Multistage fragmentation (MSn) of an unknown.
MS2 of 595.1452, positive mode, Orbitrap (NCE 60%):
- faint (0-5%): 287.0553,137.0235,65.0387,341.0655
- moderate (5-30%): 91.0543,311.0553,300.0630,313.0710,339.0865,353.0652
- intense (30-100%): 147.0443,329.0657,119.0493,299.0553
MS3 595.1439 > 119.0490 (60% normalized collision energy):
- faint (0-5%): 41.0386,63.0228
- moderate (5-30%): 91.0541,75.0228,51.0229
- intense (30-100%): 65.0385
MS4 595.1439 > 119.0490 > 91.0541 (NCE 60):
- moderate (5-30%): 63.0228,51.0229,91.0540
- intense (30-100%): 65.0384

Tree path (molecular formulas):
C30H27O13+ -(C22H20O12)-> C8H7O+ -(CO)-> C7H7+
Question: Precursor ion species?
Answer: [M+H]+
Question: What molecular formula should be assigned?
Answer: C30H26O13
Question: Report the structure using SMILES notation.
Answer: O=C(C=Cc1ccc(O)cc1)OC1C(c2c(O)cc(O)c3c(=O)cc(-c4ccc(O)c(O)c4)oc23)OC(CO)C(O)C1O
Question: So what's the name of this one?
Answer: Orientin-2''-O-p-trans-coumarate
